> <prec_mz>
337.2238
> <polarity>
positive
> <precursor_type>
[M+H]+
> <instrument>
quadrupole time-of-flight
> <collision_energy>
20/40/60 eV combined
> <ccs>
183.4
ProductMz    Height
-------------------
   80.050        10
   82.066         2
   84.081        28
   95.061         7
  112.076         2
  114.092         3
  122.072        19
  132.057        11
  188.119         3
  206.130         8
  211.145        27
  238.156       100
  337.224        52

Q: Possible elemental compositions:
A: C17H28N4O3 (+1.1 ppm), C12H29ClN8O (+3.7 ppm), C11H29N8O2P (+4.2 ppm), C16H33ClN2O3 (-4.3 ppm); 19 CHNOPSFCl formulas within 10 ppm
Q: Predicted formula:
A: C17H28N4O3
Q: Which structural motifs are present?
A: amide, methoxy, tertiary amine, pyrrolidine
Q: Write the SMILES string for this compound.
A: COC1CC(C(=O)N2CCCC2)N(Cc2noc(C(C)(C)C)n2)C1
